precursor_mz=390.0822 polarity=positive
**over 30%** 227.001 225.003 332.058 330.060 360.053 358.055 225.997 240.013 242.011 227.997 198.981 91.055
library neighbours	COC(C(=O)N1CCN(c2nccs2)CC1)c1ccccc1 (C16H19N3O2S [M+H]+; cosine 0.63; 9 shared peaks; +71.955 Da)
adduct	[M+H]+
formula	C18H20BrN3O2
neutral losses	CH4O (methanol) to 358.055
groups	amide, methoxy, benzene ring, pyridine, piperazine, aryl bromide
smiles	COC(C(=O)N1CCN(c2ccc(Br)cn2)CC1)c1ccccc1
instrument	Bruker timsTOF Pro 2
collision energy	20/40/60 eV combined
ccs	177.8
